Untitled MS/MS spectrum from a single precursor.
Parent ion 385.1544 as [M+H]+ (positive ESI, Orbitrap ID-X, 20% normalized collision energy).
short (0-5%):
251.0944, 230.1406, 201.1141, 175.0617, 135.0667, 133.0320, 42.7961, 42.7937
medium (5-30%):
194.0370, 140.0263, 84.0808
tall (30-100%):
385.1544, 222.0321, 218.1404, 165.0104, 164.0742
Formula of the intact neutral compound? C19H21ClN6O. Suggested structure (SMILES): C1CCN(c2ncnc3[nH]ccc23)CC1NC(=O)CNc1cccc(Cl)c1. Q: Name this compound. BTK IN-1.
